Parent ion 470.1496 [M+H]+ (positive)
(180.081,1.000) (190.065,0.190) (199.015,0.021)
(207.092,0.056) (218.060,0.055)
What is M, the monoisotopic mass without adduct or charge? 469.1425. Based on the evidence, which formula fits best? C22H20F5N3O3. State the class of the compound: Organoheterocyclic compounds > Benzazepines > Dibenzazepines. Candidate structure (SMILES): CC(C)(C(=O)NCC(F)(F)C(F)(F)F)C(=O)NC1C(=O)Nc2ccccc2-c2ccccc21. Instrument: Orbitrap ID-X. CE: 60% (normalized).
